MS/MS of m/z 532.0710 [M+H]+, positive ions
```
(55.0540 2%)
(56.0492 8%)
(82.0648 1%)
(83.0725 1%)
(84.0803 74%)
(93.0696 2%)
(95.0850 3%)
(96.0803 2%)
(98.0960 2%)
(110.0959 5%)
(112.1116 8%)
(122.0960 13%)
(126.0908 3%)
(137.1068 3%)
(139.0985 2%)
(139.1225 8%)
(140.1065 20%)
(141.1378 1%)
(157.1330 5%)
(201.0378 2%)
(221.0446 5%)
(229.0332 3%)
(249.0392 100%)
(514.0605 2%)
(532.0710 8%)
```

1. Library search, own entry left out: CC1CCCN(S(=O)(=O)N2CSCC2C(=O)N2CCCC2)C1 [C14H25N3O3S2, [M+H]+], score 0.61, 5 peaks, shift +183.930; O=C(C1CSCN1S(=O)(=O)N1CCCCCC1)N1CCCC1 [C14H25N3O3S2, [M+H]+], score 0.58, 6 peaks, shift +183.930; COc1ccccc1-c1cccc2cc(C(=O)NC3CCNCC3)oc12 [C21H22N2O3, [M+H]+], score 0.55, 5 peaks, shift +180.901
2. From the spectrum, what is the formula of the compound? C21H21F3IN3O2
3. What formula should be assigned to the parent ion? C21H22F3IN3O2+
4. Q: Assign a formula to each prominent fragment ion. 249.0392 C13H6F3NO+, 140.1065 C8H14NO+, 122.0960 C8H12N+, 84.0803 C5H10N+, 56.0492 C3H6N+
5. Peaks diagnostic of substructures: 84.0803 = tetrahydropyridinium (piperidine type)
6. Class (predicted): Benzenoids > Benzene and substituted derivatives > Benzoic acids and derivatives
7. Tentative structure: O=C(c1ccc(F)c(F)c1Nc1ccc(I)cc1F)N1CC(O)(C2CCCCN2)C1
8. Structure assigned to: Cobimetinib
9. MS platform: Orbitrap ID-X
10. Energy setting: stepped or merged NCE 20/30/60
